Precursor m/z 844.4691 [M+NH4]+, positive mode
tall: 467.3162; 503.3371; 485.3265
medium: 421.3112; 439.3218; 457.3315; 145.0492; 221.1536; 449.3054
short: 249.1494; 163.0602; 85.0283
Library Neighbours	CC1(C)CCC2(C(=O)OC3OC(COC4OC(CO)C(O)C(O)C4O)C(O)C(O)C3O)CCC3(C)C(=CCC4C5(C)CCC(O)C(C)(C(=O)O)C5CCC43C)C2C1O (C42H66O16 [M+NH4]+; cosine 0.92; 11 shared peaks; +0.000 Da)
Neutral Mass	826.4351
Formula	C42H66O16
Smiles	CC1CCC2(C(=O)OC3OC(COC4OC(CO)C(O)C(O)C4O)C(O)C(O)C3O)CCC3(C)C(=CCC4C5(C)CCC(O)C(C)(C(=O)O)C5CCC43C)C2C1(C)O
Instrument	Orbitrap ID-X
Collision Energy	20% (normalized)
